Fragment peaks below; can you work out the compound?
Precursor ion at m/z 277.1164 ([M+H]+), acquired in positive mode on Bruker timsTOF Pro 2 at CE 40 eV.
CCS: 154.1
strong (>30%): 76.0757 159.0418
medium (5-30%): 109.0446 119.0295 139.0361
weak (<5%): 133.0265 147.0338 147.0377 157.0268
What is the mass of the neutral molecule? 276.1086. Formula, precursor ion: C12H16F3N2O2+. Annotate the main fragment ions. 159.0418 C8H6F3+, 133.0265 C6H4F3+, 119.0295 C8H4F+, 109.0446 C7H6F+, 76.0757 C3H10NO+. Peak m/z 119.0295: C8H4F+. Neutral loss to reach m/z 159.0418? C4H10N2O2. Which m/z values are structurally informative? 109.0446 = fluorobenzyl. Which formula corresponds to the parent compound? C12H15F3N2O2. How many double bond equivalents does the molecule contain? 5. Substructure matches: alcohol, urea, benzene ring, aryl fluoride. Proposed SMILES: O=C(NCCCO)NCCc1cc(F)c(F)c(F)c1.
